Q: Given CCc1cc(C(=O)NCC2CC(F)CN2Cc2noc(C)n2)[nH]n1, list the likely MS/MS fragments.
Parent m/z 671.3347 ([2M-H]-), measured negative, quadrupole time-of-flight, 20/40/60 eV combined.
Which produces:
+++ (> 30 %): [335.1638]
++ (5–30 %): [83.0258; 138.0699]
+ (≤ 5 %): [83.0222; 123.0584]
Collision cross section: 247.2
